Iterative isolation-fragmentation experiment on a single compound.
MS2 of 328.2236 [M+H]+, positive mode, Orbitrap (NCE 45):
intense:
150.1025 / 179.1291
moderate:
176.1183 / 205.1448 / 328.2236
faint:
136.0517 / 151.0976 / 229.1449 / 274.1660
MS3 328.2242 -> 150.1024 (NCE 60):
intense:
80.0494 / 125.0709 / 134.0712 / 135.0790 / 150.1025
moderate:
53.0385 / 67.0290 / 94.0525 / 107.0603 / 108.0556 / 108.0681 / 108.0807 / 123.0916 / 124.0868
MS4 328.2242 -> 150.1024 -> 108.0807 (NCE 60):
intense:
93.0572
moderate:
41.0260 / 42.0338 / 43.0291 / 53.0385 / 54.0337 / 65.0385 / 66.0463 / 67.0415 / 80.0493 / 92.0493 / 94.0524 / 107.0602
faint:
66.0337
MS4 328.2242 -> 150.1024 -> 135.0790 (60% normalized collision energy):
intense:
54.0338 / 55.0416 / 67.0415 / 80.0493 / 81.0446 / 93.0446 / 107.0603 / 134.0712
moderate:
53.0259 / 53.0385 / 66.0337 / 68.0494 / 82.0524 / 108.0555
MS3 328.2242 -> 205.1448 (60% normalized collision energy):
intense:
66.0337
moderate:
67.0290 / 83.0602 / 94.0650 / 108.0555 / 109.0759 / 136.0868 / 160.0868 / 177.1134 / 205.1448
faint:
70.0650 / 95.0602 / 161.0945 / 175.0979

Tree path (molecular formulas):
C17H26N7+ -(C9H14N4)-> C8H12N3+ -(CH2N2)-> C7H10N+
C17H26N7+ -(C9H14N4)-> C8H12N3+ -(CH3)-> C7H9N3+
C17H26N7+ -(C6H9N3)-> C11H17N4+
So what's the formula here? C17H25N7. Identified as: N-Ethyl-2-[4-(5-ethylpyrimidin-2-yl)piperazin-1-yl]-6-methylpyrimidin-4-amine. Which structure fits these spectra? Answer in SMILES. C(C)Nc1cc(C)nc(N2CCN(c3ncc(CC)cn3)CC2)n1.
